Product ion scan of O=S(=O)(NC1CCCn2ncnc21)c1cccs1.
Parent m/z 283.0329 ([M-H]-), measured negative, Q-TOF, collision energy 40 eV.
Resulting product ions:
68.026 81 C2H2N3-
82.042 7 C3H4N3-
82.997 100 C4H3S-
135.066 6 C6H7N4-
161.969 52 C4H4NO2S2-
Collision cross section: 159.5
